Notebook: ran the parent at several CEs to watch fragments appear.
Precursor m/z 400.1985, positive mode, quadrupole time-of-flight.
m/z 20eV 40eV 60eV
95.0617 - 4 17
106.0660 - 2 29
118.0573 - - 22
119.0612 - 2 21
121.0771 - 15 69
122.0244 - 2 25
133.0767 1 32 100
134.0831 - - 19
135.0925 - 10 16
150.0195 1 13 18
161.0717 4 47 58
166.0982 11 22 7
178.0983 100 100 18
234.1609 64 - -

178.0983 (C9H12N3O+) dominates at low energy and 133.0767 (C8H9N2+) at high energy.
1. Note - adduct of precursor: [M+H]+
2. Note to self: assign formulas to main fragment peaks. 234.1609 C13H20N3O+; 178.0983 C9H12N3O+; 166.0982 C8H12N3O+; 161.0717 C9H9N2O+; 150.0195 C7H4NO3+; 135.0925 C8H11N2+; 133.0767 C8H9N2+; 122.0244 C6H4NO2+
3. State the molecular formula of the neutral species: C20H25N5O4
4. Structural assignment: Cn1cc(C2C(CNC(=O)c3cncc(C(=O)O)c3)CC(=O)N2C(C)(C)C)cn1
